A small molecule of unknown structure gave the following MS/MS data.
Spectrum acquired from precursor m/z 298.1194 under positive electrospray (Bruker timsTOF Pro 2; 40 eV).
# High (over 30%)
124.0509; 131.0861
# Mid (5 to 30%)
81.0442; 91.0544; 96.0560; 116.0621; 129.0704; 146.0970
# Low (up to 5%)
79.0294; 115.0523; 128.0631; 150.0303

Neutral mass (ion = [M+H]+): 298.1194 - 1.0073 = 297.1121 Da.
Of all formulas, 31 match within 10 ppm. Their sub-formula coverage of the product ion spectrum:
C13H16FN3O4 -1.2 ppm, 93%
C16H15N3O3 +2.6 ppm, 93%
C10H16N7O2P +6.1 ppm, 93%
C9H12FN9O2 +7.8 ppm, 93%
C13H19N3O3S -8.7 ppm, 93%
Result: C16H15N3O3 (+2.6 ppm, RDBE 11). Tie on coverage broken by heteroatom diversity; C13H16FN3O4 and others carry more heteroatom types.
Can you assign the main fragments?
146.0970 C10H12N+, loss of C6H4N2O3
131.0861 C10H11+, loss of C6H5N3O3
129.0704 C10H9+, loss of C6H7N3O3
124.0509 C5H6N3O+, loss of C11H10O2
116.0621 C9H8+, loss of C7H8N3O3
91.0544 C7H7+, loss of C9H9N3O3; benzyl/tropylium
81.0442 C4H5N2+, loss of C12H11NO3
Substructure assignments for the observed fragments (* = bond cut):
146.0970 *NC1CCCc2ccccc21
131.0861 *C1CCCc2ccccc21
129.0704 *C1CCCc2ccccc21
124.0509 *NC(=O)c1nccnc1*
Answer: C16H15N3O3, C1(NC(=O)c2nccnc2C(=O)O)CCCc2ccccc21
